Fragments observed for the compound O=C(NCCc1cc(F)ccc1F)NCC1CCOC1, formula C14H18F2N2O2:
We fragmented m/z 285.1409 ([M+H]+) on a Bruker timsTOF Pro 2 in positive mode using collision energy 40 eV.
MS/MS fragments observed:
67.0549 26 C5H7+
83.0500 4 C5H7O+
84.0817 3 C5H10N+
85.0651 22 C5H9O+
101.0393 25
102.0924 27 C5H12NO+
121.0456 47
141.0520 100 C8H7F2+
Ion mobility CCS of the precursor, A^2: 161.1
